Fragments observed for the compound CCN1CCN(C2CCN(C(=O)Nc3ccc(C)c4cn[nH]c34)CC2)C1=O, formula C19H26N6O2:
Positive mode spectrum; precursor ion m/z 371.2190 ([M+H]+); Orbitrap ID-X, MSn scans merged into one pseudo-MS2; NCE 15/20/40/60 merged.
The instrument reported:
42.0339: 4 (C2H4N+), 44.0495: 2 (C2H6N+), 55.0542: 28 (C4H7+), 56.0495: 19 (C3H6N+)
67.0542: 3 (C5H7+), 80.0494: 2 (C5H6N+), 84.0807: 62 (C5H10N+), 115.0865: 22 (C5H11N2O+)
146.0711: 7 (C8H8N3+), 153.1021: 23 (C8H13N2O+), 174.0662: 8 (C9H8N3O+), 181.1336: 3 (C10H17N2O+)
196.1080: 5 (C9H14N3O2+), 198.1600: 100 (C10H20N3O+), 224.1394: 26 (C11H18N3O2+), 371.2183: 8 (C19H27N6O2+)
